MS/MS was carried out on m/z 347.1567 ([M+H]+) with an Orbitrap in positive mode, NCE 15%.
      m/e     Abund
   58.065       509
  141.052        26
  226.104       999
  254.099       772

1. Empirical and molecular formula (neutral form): C19H20F2N2O2
2. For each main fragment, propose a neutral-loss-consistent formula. 254.099 C13H14F2NO2+, 226.104 C12H14F2NO+, 58.065 C3H8N+
3. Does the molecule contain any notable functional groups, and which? amide, benzene ring, aryl fluoride
4. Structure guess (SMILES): CC(C(=O)NC(C)(C)C(=O)Nc1ccccc1)c1c(F)cccc1F
